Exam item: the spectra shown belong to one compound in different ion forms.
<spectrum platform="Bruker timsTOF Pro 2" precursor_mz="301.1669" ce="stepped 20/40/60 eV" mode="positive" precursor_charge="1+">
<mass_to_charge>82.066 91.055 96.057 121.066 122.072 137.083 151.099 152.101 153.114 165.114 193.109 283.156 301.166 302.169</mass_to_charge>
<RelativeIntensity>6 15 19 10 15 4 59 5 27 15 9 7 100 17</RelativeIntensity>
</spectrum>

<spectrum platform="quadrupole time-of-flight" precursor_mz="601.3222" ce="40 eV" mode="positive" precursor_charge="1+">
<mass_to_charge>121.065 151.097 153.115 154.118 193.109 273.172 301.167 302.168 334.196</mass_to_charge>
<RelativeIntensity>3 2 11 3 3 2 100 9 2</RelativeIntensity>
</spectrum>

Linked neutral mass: 300.1596 from 301.1669 as [M+H]+; 300.1575 from 601.3222 as [2M+H]+
- Give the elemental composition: C16H20N4O2
- Assign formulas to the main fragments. from the [2M+H]+ precursor, 301.167 C16H21N4O2+, 153.115 C7H13N4+, 121.065 C8H9O+
- What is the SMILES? Cc1ccc(OCC(=O)N2CCC(c3nnc[nH]3)CC2)cc1
